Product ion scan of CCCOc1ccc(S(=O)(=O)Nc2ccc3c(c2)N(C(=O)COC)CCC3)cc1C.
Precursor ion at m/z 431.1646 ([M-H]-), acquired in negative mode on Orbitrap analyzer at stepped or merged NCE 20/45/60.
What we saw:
**MAJOR (over 30%)** 252.1263	324.1473	431.1643 [C22H27N2O5S-]
**MODERATE (5 to 30%)** 137.0352	191.0820 [C10H11N2O2-]	309.1241	323.1398	388.1087 [C19H20N2O5S-]
**MINOR (up to 5%)** 107.0502 [C7H7O-]	122.0368	147.0923 [C9H11N2-]	225.1158	251.1187
